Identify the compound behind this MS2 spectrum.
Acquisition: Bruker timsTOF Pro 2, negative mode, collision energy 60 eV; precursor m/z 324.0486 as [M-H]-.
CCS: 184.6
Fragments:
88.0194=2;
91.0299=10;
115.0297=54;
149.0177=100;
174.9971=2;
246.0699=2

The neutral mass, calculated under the [M-H]- assumption, is 324.0486 + 1.0073 = 325.0559 Da.
Mass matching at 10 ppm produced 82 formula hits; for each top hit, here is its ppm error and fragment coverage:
C11H9F2N7OS +0.4 ppm, 100%
C13H15N3O3S2 +1.2 ppm, 100%
C13H13ClFN5S -1.7 ppm, 100%
C9H11F3N5O3P +2.2 ppm, 100%
C10H8FN7O5 -3.7 ppm, 100%
Tie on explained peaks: C13H15N3O3S2 vs C10H8FN7O5. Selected C13H15N3O3S2 at +1.2 ppm, RDBE 8.
Consistent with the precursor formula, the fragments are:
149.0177 C7H5N2S-, loss of C6H9NO3S
91.0299 C5H3N2-, loss of C8H11NO3S2
Fragment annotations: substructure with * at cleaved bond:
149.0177 *Nc1ccc2ncsc2c1
Compound: N-(1,3-benzothiazol-6-yl)-1-methanesulfonylpyrrolidine-2-carboxamide. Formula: C13H15N3O3S2. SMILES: CS(=O)(=O)N1CCCC1C(=O)Nc1ccc2ncsc2c1.
WARNING: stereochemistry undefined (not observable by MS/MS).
